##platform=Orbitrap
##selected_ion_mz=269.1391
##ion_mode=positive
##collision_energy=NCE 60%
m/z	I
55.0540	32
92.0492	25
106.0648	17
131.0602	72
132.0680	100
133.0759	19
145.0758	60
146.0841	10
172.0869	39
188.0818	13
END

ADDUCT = [M+H]+
FORMULA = C15H16N4O
SMILES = C1CC1(C)c1nc(Cn2c(C)nc3ccccc32)no1
